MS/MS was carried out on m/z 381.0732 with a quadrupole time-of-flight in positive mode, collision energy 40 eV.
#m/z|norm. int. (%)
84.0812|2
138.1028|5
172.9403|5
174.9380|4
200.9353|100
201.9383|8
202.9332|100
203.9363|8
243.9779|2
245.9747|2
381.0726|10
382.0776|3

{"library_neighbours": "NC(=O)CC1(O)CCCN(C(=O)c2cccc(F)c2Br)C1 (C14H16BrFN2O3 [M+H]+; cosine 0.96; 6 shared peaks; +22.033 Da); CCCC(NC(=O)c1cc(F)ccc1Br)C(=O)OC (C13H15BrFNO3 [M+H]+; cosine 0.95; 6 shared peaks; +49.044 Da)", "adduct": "[M+H]+", "neutral_mass": "380.0648", "formula": "C16H18BrFN4O", "fragments": "200.9353 C7H3BrFO+; 172.9403 C6H3BrF+; 138.1028 C7H12N3+", "name": "7-(3-bromo-4-fluorobenzoyl)-3-(2-methylpropyl)-5H,6H,7H,8H-[1,2,4]triazolo[4,3-a]pyrazine", "smiles": "CC(C)Cc1nnc2n1CCN(C(=O)c1ccc(F)c(Br)c1)C2"}
